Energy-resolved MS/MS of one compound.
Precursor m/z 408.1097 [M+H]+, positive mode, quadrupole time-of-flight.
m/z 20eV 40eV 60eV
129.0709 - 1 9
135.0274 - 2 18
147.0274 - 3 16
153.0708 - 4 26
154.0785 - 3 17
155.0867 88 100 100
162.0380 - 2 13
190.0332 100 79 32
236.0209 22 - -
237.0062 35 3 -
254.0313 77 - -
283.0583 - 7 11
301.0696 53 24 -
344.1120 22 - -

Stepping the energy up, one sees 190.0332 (C10H8NOS+) lose its lead to 155.0867 (C12H11+).
{"formula": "C23H21NO2S2", "smiles": "c1cc(C(C)NC(=O)c2sc3ccccc3c2CS(C)=O)cc2ccccc12"}
